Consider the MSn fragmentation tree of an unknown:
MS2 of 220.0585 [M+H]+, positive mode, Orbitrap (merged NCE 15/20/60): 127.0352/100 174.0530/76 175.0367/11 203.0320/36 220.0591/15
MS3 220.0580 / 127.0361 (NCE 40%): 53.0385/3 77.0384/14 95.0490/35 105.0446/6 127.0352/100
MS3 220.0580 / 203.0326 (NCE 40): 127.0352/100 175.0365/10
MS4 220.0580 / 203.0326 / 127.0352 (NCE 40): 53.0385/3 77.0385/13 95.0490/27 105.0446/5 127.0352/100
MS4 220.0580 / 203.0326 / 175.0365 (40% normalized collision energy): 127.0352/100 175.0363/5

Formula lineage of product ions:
C9H9F3NO2+, minus H3N gives C9H6F3O2+, minus C2HFO2 gives C7H5F2+
C9H9F3NO2+, minus H3N gives C9H6F3O2+, minus CO gives C8H6F3O+
Give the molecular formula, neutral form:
C9H8F3NO2
Assigned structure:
c1cc(C(F)(F)F)ccc1C(N)C(=O)O
